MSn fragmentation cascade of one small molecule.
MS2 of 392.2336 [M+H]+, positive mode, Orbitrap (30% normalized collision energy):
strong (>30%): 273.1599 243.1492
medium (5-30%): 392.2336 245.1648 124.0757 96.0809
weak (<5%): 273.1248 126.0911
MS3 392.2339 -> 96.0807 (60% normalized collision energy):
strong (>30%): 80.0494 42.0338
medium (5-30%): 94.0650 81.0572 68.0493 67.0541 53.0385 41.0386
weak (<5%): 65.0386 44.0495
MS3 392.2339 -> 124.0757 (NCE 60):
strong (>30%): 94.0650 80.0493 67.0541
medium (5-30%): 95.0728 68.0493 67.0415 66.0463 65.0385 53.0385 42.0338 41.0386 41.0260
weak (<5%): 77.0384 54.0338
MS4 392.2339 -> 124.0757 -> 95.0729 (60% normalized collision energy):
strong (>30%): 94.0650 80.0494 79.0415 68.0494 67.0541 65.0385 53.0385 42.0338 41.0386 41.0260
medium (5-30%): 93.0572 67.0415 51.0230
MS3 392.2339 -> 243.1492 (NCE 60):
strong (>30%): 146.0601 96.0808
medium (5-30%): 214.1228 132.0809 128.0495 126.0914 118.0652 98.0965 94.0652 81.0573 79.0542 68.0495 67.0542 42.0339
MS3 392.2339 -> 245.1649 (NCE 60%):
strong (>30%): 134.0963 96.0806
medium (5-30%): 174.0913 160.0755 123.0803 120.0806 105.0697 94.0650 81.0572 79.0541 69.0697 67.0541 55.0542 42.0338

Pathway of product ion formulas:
C24H30N3O2+ -(C18H20N2O2)-> C6H10N+
C24H30N3O2+ -(C17H20N2O)-> C7H10NO+ -(CHO)-> C6H9N+
C24H30N3O2+ -(C9H11NO)-> C15H19N2O+
C24H30N3O2+ -(C9H9NO)-> C15H21N2O+
What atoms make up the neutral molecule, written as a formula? C24H29N3O2
What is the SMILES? Cc1cc(C)cc(NC(=O)CN2CCC(C(=O)N3CCc4ccccc43)CC2)c1
